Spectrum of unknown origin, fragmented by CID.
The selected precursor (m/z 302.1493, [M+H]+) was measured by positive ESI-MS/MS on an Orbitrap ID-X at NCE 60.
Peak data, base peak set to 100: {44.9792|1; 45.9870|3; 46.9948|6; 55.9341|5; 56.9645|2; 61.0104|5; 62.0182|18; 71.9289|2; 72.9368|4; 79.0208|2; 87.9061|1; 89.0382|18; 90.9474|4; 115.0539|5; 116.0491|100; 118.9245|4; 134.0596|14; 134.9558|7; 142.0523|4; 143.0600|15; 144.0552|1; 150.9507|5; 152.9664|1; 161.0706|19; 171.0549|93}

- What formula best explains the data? C16H19N3O3
- Write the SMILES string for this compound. CC1COC(CO)CN1C(=O)c1ccc(-c2cn[nH]c2)cc1
